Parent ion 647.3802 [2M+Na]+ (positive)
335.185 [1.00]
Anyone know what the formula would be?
C18H24N4O
Which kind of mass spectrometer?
Bruker timsTOF Pro 2
Which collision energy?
20/40/60 eV combined
CCS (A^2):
263.2
